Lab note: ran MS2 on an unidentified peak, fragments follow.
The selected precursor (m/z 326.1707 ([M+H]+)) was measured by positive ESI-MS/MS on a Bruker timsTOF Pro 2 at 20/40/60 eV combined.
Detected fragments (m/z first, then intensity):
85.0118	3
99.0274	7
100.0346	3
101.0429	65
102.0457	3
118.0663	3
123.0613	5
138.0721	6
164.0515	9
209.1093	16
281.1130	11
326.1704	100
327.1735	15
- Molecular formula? C16H24FN3OS
- SMILES: CN(C)Cc1cc(CNC(=O)NC2CCCSC2)ccc1F
